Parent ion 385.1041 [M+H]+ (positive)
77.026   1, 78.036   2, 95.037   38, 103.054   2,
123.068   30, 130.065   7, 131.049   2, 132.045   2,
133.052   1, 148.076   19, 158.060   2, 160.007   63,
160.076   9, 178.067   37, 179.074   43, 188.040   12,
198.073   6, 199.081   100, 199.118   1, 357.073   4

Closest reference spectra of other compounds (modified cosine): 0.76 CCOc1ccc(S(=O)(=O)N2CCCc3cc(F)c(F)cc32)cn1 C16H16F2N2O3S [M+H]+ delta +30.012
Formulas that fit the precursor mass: C15H21ClN6S2 (+2.8 ppm), C17H18F2N2O4S (+3.4 ppm), C16H21Cl2F3N2O (-3.9 ppm), C21H10F2N6 (+8.7 ppm); 173 CHNOPSFCl formulas within 10 ppm
Candidate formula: C17H18F2N2O4S
Product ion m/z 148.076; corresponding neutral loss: C8H9F2NO3S
Which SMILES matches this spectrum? CCOc1ccc(S(=O)(=O)N2CCCc3cccc(OC(F)F)c32)cn1
MS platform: Bruker timsTOF Pro 2
Collision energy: 40 eV
CCS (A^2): 179.1
